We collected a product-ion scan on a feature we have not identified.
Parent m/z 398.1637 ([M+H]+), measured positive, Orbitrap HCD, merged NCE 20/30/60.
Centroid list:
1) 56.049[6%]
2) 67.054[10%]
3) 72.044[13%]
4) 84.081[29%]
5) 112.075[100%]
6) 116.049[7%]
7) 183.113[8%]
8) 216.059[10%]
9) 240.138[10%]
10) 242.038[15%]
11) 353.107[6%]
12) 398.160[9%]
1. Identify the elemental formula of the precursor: C20H24N5O2S+
2. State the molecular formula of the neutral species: C20H23N5O2S
3. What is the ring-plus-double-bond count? 12
4. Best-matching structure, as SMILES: N1(C(=O)N(C)C)CCC(C(=O)Nc2ncc(Cc3ccc(C#N)cc3)s2)CC1
